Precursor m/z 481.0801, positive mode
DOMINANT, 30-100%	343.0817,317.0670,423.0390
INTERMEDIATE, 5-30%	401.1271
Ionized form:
[M+H]+
What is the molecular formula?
C21H20O11S
Parent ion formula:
C21H21O11S+
Compound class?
Organoheterocyclic compounds > Benzopyrans > 1-benzopyrans
Inferred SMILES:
COc1c2c(c(O)c3c(=O)c4c(OC)c(OS(=O)(=O)O)ccc4oc13)C1CCCC(C)(O2)O1
Instrument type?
Orbitrap ID-X
Which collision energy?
NCE 30
